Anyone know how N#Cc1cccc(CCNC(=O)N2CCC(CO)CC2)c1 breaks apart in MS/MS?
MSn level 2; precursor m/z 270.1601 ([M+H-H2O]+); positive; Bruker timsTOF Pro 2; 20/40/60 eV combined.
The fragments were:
94.0294:7[C5H4NO+] 96.0818:7[C6H10N+] 98.0971:100[C6H12N+] 101.0850:7[C5H11NO+] 136.0742:8[C8H10NO+]
